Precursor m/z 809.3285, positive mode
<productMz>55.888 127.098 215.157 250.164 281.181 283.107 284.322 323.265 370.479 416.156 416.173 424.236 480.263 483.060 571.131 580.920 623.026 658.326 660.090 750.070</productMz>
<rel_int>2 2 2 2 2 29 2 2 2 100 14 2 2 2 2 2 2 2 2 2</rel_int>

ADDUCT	[2M+Na]+
FORMULA	C22H23N3O4
SMILES	COc1cc(OC)cc(C2CCN(C(=O)c3nn(-c4ccccc4)cc3O)C2)c1
INSTRUMENT	Bruker timsTOF Pro 2
COLLISION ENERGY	stepped 20/40/60 eV
CCS	252.3
